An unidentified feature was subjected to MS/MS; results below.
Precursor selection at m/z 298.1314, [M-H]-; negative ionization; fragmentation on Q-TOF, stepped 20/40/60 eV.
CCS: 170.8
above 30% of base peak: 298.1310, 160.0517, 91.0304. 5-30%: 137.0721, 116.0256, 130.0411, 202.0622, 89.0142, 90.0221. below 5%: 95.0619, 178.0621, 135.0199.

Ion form [M-H]-; neutral M computed as 298.1314 + 1.0073 = 299.1387.
The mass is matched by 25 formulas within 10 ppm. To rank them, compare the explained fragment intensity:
C15H17N5O2 +1.5 ppm, 100%
C10H18ClN9 +4.4 ppm, 100%
C13H16F3N5 +9.7 ppm, 99%
C12H18FN5O3 -2.3 ppm, 96%
C13H22N3O3P -4.0 ppm, 96%
Spectrum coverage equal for C15H17N5O2 and C10H18ClN9. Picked C15H17N5O2, +1.5 ppm, RDBE 10.
Assign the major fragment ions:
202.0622 C10H8N3O2-, loss of C5H8N2
160.0517 C8H6N3O-, loss of C7H10N2O
137.0721 C7H9N2O-, loss of C8H7N3O
130.0411 C7H4N3-, loss of C8H12N2O2
116.0256 C6H2N3-, loss of C9H14N2O2
91.0304 C5H3N2-, loss of C10H13N3O2
89.0142 C5HN2-, loss of C10H15N3O2
Fragment-to-structure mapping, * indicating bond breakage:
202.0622 *C1COCCN1C(=O)c1ccc(C#N)[nH]1
160.0517 *CCN(*)C(=O)c1ccc(C#N)[nH]1
137.0721 *OCC(*)c1c(C)n[nH]c1C
91.0304 *c1ccc(C#N)[nH]1
Result: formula C15H17N5O2, SMILES Cc1n[nH]c(C)c1C1COCCN1C(=O)c1ccc(C#N)[nH]1
